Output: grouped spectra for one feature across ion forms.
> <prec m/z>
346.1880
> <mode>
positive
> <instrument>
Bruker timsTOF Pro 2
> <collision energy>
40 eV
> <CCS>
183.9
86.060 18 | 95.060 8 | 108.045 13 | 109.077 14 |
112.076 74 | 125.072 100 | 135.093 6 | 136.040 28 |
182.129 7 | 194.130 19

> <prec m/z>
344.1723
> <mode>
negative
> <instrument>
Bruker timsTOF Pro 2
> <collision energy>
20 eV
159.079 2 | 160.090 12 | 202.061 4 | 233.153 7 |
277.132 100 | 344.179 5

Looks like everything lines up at 345.1807 from 346.1880 as [M+H]+, 345.1796 from 344.1723 as [M-H]- neutral.
- Molecular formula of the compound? C17H23N5O3
- Fragment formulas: from the [M-H]- precursor, 277.132 C13H17N4O3-, 202.061 C10H8N3O2-, 160.090 C9H10N3-
- Deduced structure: CN1CCOC(CNC(=O)c2conc2C2CC2)C1c1ccnn1C
